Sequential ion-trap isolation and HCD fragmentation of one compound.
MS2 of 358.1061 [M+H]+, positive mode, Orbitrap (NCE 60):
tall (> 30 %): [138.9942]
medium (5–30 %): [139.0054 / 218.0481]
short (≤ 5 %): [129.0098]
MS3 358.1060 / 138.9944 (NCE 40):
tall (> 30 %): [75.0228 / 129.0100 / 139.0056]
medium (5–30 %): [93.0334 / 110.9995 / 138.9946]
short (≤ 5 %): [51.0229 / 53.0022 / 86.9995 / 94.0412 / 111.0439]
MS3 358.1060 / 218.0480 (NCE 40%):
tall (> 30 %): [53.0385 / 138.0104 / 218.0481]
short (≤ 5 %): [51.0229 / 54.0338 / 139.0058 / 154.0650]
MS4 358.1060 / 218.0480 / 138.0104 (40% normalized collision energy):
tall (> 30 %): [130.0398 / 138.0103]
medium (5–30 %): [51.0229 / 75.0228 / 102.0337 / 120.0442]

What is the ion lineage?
C17H17ClN5O2+, minus C10H13N5O gives C7H4ClO+
C17H17ClN5O2+, minus C6H8N2O2 gives C11H9ClN3+, minus C4H4N2 gives C7H5ClN+
1. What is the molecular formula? C17H16ClN5O2
2. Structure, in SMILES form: Cc1cc(NC(=O)c2ccccc2Cl)n(-c2nc(=O)c(C)c(C)[nH]2)n1
